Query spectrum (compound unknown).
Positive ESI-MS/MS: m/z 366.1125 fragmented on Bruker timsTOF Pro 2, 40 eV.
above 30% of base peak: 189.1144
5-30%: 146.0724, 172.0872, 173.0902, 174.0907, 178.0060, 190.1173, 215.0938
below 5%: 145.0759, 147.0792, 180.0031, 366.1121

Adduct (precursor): [M+H]+. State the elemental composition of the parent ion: C19H17ClN5O+. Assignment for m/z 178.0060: C9H5ClNO+. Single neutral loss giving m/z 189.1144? C9H4ClNO. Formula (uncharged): C19H16ClN5O. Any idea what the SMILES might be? CC(NC(=O)c1cc2c(Cl)cccc2[nH]1)c1ccc(-n2cncn2)cc1.
